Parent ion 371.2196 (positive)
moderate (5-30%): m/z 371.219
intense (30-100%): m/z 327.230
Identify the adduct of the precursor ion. [M+H]+
Calc. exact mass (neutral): 370.2117
Composition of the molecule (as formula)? C19H26N6O2
MS2 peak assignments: 327.230 C18H27N6+
Tentative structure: CC(C)(C)c1cc(N2CCC(c3nncn3C3CC3)CC2)nc(C(=O)O)n1
Instrument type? Bruker timsTOF Pro 2
Collision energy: 20 eV
CCS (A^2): 190.2
